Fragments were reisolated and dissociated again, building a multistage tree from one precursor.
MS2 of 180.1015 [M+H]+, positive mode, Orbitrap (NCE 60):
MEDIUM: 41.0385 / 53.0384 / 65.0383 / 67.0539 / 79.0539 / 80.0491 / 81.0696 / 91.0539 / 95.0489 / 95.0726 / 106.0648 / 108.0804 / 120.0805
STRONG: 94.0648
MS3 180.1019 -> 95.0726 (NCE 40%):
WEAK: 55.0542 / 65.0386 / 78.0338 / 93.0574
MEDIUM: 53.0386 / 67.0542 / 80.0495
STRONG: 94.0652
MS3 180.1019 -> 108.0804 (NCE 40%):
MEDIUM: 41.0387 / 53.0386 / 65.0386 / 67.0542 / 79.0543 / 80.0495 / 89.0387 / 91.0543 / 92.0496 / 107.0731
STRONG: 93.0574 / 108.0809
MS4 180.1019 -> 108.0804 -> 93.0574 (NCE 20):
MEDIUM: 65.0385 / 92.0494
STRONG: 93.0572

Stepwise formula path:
C10H14NO2+ -(C4H5O2)-> C6H9N+
C10H14NO2+ -(C3H4O2)-> C7H10N+ -(CH3)-> C6H7N+
What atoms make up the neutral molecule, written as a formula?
C10H13NO2
Structure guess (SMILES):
Cc1cc(C(=O)O)c(C)n1C1CC1
Any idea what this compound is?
1-cyclopropyl-2,5-dimethyl-1H-pyrrole-3-carboxylic acid
